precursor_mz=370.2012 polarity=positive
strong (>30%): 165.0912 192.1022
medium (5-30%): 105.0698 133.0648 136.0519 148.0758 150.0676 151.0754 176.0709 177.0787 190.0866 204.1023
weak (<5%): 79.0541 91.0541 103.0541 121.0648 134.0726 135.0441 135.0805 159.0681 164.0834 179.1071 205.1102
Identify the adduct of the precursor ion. [M+H]+
Candidate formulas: C22H27NO4 (-0.2 ppm), C15H27N7O2S (-2.1 ppm), C17H30F3NO2S (-2.7 ppm), C16H33Cl2N3O2 (-2.9 ppm), C13H26F3N7S (+4.5 ppm); 22 CHNOPSFCl formulas within 5 ppm
Formula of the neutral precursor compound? C22H27NO4
What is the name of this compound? Corydaline
Translate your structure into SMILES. COc1cc2c(cc1OC)C1C(C)c3ccc(OC)c(OC)c3CN1CC2
Which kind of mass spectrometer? Orbitrap ID-X
Collision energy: 60% (normalized)
